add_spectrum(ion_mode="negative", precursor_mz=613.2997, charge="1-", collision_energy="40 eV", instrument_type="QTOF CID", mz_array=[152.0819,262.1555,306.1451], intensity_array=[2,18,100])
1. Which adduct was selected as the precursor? [2M-H]-
2. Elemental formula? C15H21N3O4
3. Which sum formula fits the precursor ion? C30H41N6O8-
4. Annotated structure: CC(C)c1cc(C(=O)N2CC3COCCC3(C(=O)O)C2)n[nH]1
5. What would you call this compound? (3aS,7aS)-2-[5-(propan-2-yl)-1H-pyrazole-3-carbonyl]-octahydropyrano[3,4-c]pyrrole-7a-carboxylic acid
